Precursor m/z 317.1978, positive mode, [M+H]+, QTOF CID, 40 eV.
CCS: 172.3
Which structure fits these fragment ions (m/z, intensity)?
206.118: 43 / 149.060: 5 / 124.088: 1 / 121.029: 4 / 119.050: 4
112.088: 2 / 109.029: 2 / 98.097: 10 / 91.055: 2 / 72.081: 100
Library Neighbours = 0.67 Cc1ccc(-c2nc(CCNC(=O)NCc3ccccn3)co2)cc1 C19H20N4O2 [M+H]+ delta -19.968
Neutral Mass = 316.1899
Candidate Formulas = C10H24N10S (-0.3 ppm), C17H24N4O2 (+1.9 ppm), C15H29N2O3P (-3.3 ppm), C12H24F4N4O (+6.0 ppm); 18 CHNOPSFCl formulas within 10 ppm
Formula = C17H24N4O2
Precursor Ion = C17H25N4O2+
Smiles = CCN(Cc1nnc(C)n1CC)CC1COc2ccccc2O1
